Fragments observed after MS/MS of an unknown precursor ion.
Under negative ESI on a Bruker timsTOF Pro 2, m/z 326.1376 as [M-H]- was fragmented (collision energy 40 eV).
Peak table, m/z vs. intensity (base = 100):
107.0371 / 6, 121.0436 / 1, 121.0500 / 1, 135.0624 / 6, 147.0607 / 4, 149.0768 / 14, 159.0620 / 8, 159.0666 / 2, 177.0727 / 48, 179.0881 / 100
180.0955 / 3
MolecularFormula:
C17H20F3NO2
Name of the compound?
(1S,2S)-2-(difluoromethyl)-N-{[4-(3-fluorophenyl)oxan-4-yl]methyl}cyclopropane-1-carboxamide
Can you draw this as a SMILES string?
C(=O)(NCC1(c2cccc(F)c2)CCOCC1)C1CC1C(F)F
